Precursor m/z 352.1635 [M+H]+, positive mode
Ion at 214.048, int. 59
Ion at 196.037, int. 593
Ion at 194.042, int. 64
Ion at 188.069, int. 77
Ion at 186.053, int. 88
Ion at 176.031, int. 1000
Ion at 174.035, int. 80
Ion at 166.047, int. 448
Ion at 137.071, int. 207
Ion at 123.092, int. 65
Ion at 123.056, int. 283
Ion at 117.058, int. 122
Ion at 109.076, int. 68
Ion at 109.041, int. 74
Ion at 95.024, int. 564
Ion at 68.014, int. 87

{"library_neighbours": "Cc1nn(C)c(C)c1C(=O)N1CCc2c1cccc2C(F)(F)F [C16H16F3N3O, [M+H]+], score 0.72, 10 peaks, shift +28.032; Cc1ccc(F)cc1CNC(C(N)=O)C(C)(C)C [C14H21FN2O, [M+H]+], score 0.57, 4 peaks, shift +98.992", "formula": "C18H20F3N3O", "smiles": "CCn1cc(C(=O)N2CCc3c2cccc3C(F)(F)F)c(C(C)C)n1", "instrument": "Bruker timsTOF Pro 2", "collision_energy": "60 eV", "ccs": "186.2"}
